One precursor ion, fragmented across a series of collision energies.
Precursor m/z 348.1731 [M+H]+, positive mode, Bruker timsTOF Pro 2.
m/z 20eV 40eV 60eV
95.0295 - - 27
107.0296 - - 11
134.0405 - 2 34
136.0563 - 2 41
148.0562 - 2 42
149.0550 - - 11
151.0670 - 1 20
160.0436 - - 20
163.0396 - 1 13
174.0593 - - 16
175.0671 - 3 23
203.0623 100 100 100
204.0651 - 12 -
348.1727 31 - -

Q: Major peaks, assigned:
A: 203.0623 C11H8FN2O+, 175.0671 C10H8FN2+, 174.0593 C10H7FN2+, 160.0436 C9H5FN2+, 95.0295 C6H4F+
Q: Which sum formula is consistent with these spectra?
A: C18H22FN3O3
Q: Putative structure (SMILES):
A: COCC1CC(OC)CN1C(=O)c1cnn(-c2ccc(F)cc2)c1C
